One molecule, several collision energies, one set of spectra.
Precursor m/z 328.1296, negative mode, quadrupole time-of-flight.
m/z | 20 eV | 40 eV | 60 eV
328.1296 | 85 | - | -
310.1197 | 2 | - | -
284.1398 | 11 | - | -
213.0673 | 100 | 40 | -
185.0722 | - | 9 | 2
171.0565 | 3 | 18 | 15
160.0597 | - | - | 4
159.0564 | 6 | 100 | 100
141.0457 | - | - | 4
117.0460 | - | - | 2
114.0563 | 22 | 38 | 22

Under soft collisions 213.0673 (C12H9N2O2-) leads; under hard collisions 159.0564 (C9H7N2O-) leads.
adduct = [M-H]-
fragments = 284.1398 C16H18N3O2-; 213.0673 C12H9N2O2-; 171.0565 C10H7N2O-; 159.0564 C9H7N2O-; 114.0563 C5H8NO2-
formula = C17H19N3O4
smiles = O=C(O)C1CCCN1C(=O)CCCc1nc2ccccc2c(=O)[nH]1
name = (2R)-1-[4-(4-oxo-3,4-dihydroquinazolin-2-yl)butanoyl]pyrrolidine-2-carboxylic acid
